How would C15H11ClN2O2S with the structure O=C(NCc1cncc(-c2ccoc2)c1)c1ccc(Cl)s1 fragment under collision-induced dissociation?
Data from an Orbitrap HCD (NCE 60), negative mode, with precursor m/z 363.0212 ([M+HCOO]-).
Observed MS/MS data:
high (>30%): m/z 80.9798 [C4HS-]; 116.9564
mid (5-30%): m/z 44.9977
low (<5%): m/z 144.0447
